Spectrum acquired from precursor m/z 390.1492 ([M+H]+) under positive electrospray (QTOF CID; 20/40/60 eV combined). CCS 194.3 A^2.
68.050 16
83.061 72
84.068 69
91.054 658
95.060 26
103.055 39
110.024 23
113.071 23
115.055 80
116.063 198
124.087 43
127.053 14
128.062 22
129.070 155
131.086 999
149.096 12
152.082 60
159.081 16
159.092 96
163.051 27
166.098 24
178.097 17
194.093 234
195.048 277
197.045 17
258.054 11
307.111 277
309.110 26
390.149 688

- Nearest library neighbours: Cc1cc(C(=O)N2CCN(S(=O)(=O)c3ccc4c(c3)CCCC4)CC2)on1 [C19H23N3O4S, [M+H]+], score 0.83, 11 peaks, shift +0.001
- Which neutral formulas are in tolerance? C13H22F3N3O7 (+2.4 ppm), C19H23N3O4S (+2.6 ppm), C14H24ClN7O2S (+4.8 ppm), C21H21F2NO4 (-5.0 ppm), C22H17F2N5 (-8.4 ppm); 110 CHNOPSFCl formulas within 10 ppm
- Best-fit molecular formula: C19H23N3O4S
- Major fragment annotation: 307.111 C15H19N2O3S+, 195.048 C10H11O2S+, 194.093 C9H12N3O2+, 131.086 C10H11+, 91.054 C7H7+
- What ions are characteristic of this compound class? 91.054 = benzyl/tropylium
- Annotated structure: Cc1cc(C(=O)N2CCN(S(=O)(=O)c3ccc4c(c3)CCCC4)CC2)no1
